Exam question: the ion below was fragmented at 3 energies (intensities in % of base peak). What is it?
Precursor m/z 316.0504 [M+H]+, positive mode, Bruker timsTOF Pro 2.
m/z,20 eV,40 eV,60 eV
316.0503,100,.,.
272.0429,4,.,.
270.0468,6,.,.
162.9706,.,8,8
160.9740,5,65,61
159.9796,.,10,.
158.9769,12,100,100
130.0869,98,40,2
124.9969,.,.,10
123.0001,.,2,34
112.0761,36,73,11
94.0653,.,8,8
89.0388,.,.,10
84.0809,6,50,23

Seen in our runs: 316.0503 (C14H16Cl2NO3+) tops the low-energy scan, 158.9769 (C7H5Cl2+) tops the high-energy scan.
Which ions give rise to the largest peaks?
158.9769 C7H5Cl2+, 130.0869 C6H12NO2+, 123.0001 C7H4Cl+, 112.0761 C6H10NO+, 89.0388 C7H5+, 84.0809 C5H10N+
Top-ranked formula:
C14H15Cl2NO3
2D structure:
O=C(O)C1CCN(C(=O)Cc2ccc(Cl)c(Cl)c2)CC1
